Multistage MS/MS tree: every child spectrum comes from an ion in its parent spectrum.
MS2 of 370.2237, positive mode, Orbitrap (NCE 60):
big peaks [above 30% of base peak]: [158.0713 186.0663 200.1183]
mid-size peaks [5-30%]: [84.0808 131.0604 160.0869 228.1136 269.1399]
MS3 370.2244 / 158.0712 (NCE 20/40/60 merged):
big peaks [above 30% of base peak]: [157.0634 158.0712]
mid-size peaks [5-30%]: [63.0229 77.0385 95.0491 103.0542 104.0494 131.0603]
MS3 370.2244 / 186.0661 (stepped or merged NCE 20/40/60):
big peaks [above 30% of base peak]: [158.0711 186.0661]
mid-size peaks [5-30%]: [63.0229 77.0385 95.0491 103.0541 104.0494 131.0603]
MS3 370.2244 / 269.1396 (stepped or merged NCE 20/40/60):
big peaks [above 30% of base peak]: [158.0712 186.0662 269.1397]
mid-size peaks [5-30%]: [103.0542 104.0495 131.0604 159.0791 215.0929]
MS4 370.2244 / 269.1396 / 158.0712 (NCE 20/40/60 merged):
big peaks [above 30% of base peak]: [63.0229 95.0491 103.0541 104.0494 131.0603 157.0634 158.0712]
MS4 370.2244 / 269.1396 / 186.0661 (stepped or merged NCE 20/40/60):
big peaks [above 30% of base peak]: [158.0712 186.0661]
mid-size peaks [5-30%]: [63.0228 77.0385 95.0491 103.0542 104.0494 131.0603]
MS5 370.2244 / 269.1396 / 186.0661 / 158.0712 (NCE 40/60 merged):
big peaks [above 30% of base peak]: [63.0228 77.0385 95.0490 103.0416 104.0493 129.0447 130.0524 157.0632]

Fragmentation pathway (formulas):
C20H28N5O2+, minus C11H20N2O2 gives C9H8N3+
C20H28N5O2+, minus C10H20N2O gives C10H8N3O+
C20H28N5O2+, minus C5H11NO gives C15H17N4O+, minus C6H9NO gives C9H8N3+
C20H28N5O2+, minus C5H11NO gives C15H17N4O+, minus C5H9N gives C10H8N3O+, minus CO gives C9H8N3+
Question: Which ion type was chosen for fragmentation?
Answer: [M+H]+
Question: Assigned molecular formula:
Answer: C20H27N5O2
Question: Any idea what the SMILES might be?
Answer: CC(=O)NC1CCCN(C(=O)c2cc(C3CC3)nc3c2cnn3C(C)C)C1
